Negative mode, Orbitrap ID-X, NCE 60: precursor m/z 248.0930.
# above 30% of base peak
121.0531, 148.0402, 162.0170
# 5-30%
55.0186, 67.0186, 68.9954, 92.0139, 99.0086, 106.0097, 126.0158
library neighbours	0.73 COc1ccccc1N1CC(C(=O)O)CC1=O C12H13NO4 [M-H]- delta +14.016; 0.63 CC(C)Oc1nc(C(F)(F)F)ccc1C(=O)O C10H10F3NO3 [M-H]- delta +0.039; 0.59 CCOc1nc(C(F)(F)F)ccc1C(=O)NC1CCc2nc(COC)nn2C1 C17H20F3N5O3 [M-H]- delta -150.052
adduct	[M-H]-
formula	C13H15NO4
fragments	148.0402 C8H6NO2-, 121.0531 C7H7NO-, 99.0086 C4H3O3-, 92.0139 C5H2NO-, 55.0186 C3H3O-
smiles	COc1ccc(C)cc1N1CC(C(=O)O)CC1=O
name	1-(2-methoxy-5-methylphenyl)-5-oxopyrrolidine-3-carboxylic acid
